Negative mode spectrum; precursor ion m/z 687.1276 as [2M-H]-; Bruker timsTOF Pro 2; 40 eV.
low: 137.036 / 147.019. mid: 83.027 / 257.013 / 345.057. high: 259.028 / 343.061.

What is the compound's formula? C16H13ClN4O3. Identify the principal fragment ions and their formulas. 343.061 C16H12ClN4O3-; 259.028 C13H8ClN2O2-; 83.027 C3H3N2O-. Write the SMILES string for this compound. Cc1nc(C(NC(=O)c2cncc(O)c2)c2ccc(Cl)cc2)no1.
